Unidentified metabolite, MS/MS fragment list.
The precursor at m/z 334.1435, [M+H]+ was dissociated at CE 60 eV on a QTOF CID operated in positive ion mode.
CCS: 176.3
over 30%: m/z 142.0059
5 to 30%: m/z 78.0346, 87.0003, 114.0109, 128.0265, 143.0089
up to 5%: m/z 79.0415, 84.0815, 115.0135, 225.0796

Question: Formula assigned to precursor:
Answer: C16H21ClN5O+
Question: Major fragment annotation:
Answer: 225.0796 C11H14ClN2O+; 142.0059 C6H5ClNO+; 114.0109 C5H5ClN+; 78.0346 C5H4N+
Question: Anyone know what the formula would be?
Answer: C16H20ClN5O
Question: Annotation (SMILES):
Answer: Cn1cc(Cl)cc1C(=O)N1CCCC1Cn1cc(C2CC2)nn1
